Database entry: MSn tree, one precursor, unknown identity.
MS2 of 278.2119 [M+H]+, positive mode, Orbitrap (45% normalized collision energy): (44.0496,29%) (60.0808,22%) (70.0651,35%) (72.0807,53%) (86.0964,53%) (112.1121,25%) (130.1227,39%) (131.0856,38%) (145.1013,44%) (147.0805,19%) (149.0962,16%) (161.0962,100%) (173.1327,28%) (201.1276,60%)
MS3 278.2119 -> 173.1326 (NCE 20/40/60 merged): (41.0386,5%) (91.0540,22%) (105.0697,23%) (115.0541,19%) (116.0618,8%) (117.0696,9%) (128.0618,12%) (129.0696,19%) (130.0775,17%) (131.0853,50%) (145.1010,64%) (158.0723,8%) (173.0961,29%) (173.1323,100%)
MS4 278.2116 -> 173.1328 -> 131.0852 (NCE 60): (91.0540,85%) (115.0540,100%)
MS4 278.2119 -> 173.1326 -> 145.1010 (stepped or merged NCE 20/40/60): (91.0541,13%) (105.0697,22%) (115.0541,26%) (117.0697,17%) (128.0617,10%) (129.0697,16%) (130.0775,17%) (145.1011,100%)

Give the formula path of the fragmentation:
C17H28NO2+ -(C4H11NO2)-> C13H17+ -(C3H6)-> C10H11+
C17H28NO2+ -(C4H11NO2)-> C13H17+ -(C2H4)-> C11H13+
Question: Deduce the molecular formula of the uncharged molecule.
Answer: C17H27NO2
Question: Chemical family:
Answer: Indanes
Question: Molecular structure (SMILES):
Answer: Cc1ccc(OCC(O)C(C)NC(C)C)c2c1CCC2
Question: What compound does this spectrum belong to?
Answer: Zenidolol
